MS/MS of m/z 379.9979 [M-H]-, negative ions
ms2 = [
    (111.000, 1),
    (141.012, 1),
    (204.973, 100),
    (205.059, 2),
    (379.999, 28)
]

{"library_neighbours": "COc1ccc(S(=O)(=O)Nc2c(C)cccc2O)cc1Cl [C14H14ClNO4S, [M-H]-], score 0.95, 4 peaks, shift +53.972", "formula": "C14H11ClF3NO4S", "precursor_ion": "C14H10ClF3NO4S-", "smiles": "c1(C(F)(F)F)ccc(O)c(NS(=O)(=O)c2ccc(OC)c(Cl)c2)c1", "instrument": "Bruker timsTOF Pro 2", "collision_energy": "20 eV", "ccs": "174.6"}
